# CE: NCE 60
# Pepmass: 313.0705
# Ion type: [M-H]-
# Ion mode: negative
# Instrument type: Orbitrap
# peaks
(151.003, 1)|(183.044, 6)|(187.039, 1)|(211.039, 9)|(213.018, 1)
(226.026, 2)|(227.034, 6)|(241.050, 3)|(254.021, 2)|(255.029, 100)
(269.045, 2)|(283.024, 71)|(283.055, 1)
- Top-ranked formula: C17H14O6
- What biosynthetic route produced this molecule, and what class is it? Shikimates and Phenylpropanoids; Flavonoids
- Proposed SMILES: COc1ccc(-c2oc3cc(O)cc(O)c3c(=O)c2OC)cc1
- What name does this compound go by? Ermanin
- Occurrence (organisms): Tanacetum microphyllum, Agnorhiza bolanderi and 7 more
